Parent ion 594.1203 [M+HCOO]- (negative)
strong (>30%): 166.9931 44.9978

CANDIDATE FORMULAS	C24H21F6NO7 (-0.2 ppm), C23H17ClF5N9 (+1.0 ppm), C15H27Cl2F5N7O3P (+2.0 ppm), C26H26Cl2FN3O5 (-2.3 ppm), C20H33Cl2NO10S (+3.4 ppm); 303 CHNOPSFCl formulas within 5 ppm
FORMULA	C24H21F6NO7
PRECURSOR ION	C25H22F6NO9-
FRAGMENTS	166.9931 C3HF6O-, 44.9978 CHO2-
CLASS	Benzodioxoles
GROUPS	alcohol; carbamate; benzene ring; piperidine; trifluoromethyl
NAME	KML-29
SMILES	O=C(OC(C(F)(F)F)C(F)(F)F)N1CCC(C(O)(c2ccc3c(c2)OCO3)c2ccc3c(c2)OCO3)CC1
INSTRUMENT	Orbitrap ID-X
COLLISION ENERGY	NCE 15
